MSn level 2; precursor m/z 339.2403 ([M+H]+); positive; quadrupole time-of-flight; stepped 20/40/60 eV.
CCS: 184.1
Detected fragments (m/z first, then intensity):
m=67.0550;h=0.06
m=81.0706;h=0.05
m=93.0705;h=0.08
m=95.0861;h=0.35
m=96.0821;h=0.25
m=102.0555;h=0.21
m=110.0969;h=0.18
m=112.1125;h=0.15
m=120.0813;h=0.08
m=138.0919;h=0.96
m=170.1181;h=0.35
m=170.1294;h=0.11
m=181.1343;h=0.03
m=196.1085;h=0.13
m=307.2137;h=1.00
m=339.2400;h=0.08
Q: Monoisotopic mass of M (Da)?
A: 338.2318
Q: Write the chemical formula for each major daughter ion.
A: 307.2137 C16H27N4O2+; 170.1181 C9H16NO2+; 138.0919 C8H12NO+; 96.0821 C6H10N+; 95.0861 C7H11+
Q: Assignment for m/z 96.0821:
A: C6H10N+
Q: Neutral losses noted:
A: CH4O (methanol) to 307.2137
Q: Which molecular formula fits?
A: C17H30N4O3
Q: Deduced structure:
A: COC1(C)CCCN(C(=O)NC(C)c2nc(C(C)(C)C)no2)CC1
Q: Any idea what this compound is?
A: N-[1-(3-tert-butyl-1,2,4-oxadiazol-5-yl)ethyl]-4-methoxy-4-methylazepane-1-carboxamide
